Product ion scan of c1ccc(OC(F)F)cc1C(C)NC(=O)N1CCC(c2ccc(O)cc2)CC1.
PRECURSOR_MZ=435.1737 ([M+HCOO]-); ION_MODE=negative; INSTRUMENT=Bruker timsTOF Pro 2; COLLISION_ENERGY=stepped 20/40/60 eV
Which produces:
small peaks (up to 5%) | 369.1617 [C21H22FN2O3-]
mid-size peaks (5 to 30%) | 119.0503 [C8H7O-], 132.0582 [C9H8O-], 162.0566 [C9H8NO2-], 339.1709 [C20H23N2O3-]
big peaks (over 30%) | 176.1090, 389.1693 [C21H23F2N2O3-]
Ion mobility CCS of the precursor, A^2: 200.8
